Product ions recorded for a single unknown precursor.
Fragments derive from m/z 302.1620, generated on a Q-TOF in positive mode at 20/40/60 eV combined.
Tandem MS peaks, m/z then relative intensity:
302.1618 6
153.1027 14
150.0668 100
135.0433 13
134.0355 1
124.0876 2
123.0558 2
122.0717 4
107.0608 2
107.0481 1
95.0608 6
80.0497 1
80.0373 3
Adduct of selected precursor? [M+H]+
What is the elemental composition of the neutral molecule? C15H19N5O2
What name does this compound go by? (2S,3S)-N-(2-ethylpyrimidin-5-yl)-2-(1-methyl-1H-pyrazol-4-yl)oxolane-3-carboxamide
SMILES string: CCc1ncc(NC(=O)C2CCOC2c2cnn(C)c2)cn1
